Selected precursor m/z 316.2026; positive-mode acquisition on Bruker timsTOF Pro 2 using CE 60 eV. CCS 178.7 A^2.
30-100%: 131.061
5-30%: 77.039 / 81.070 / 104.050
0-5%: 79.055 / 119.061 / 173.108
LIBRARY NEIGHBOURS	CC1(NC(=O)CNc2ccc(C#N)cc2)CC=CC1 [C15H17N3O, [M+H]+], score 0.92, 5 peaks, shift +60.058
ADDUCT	[M+H]+
CANDIDATE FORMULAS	C11H25N9S (-0.1 ppm), C18H25N3O2 (+2.1 ppm), C8H26FN9OS (-3.8 ppm), C13H26ClN7 (+4.8 ppm), C13H25F4N3O (+6.2 ppm); 18 CHNOPSFCl formulas within 10 ppm
FORMULA	C18H25N3O2
FRAGMENTS	131.061 C8H7N2+; 104.050 C7H6N+; 81.070 C6H9+; 79.055 C6H7+; 77.039 C6H5+
GROUPS	amide, alcohol, benzene ring, imidazole
NAME	2-cyclobutyl-2-hydroxy-N-{[1-(propan-2-yl)-1H-1,3-benzodiazol-2-yl]methyl}propanamide
SMILES	CC(C)n1c(CNC(=O)C(C)(O)C2CCC2)nc2ccccc21
